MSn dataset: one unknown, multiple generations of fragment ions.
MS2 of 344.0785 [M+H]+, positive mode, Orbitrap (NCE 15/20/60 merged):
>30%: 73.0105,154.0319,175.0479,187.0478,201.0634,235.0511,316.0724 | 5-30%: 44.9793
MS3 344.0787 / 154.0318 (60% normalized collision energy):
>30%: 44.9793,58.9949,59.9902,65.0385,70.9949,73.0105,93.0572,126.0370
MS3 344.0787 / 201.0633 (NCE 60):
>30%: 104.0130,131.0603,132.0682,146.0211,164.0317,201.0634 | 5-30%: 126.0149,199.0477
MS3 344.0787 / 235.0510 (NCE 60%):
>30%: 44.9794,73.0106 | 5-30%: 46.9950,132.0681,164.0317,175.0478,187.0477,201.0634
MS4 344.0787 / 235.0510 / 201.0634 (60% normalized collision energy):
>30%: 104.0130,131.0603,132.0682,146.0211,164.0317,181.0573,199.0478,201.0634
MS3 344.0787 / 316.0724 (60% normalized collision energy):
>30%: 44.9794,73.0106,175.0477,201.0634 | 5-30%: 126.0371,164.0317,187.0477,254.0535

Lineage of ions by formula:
C13H13F3N5OS+, minus C4H5N3OS gives C9H8F3N2+
C13H13F3N5OS+, minus N2 gives C13H13F3N3OS+
{"formula": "C13H12F3N5OS", "smiles": "Cc1nnsc1C(=O)NC1CN(c2cc(C(F)(F)F)ccn2)C1"}
